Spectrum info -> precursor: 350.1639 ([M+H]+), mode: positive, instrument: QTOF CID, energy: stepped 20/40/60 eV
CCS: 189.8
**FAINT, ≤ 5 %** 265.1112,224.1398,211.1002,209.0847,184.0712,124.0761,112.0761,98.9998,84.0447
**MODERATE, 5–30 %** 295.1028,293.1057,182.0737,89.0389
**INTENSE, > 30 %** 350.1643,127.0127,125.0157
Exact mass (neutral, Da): 349.1557
Note: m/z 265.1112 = C14H18ClN2O+
What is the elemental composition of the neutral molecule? C18H24ClN3O2
Rings/DBs: 8
SMILES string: CCN1CC(C(=O)N2CCN(Cc3ccccc3Cl)CC2)CC1=O
